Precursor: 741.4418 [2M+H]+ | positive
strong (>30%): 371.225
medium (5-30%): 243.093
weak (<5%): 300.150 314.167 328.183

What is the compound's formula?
C21H27FN4O
Interpreted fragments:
243.093 C14H12FN2O+
Suggested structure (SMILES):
CCN1CCN(C(=O)c2nn(-c3cc(C)ccc3F)c3c2CCC3)C(C)C1
Q: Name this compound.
4-ethyl-1-[1-(2-fluoro-5-methylphenyl)-1H,4H,5H,6H-cyclopenta[c]pyrazole-3-carbonyl]-2-methylpiperazine
Which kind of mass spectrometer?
Bruker timsTOF Pro 2
Which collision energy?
40 eV
CCS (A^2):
284.3
